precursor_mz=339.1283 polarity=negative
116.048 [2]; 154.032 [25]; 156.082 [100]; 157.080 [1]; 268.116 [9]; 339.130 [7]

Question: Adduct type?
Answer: [M-H]-
Question: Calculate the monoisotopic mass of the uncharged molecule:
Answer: 340.1358
Question: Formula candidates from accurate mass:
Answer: C18H20N4OS (-0.6 ppm), C9H21ClN8O4 (-5.4 ppm), C14H20N4O6 (-8.0 ppm); 56 CHNOPSFCl formulas within 10 ppm
Question: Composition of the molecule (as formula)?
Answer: C18H20N4OS
Question: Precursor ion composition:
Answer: C18H19N4OS-
Question: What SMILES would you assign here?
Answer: CC(C(=O)NC(C)(C)c1cn(-c2ccccc2)nn1)c1cccs1
Question: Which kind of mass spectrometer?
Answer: Bruker timsTOF Pro 2
Question: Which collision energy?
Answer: 20 eV
Question: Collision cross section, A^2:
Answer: 184.0
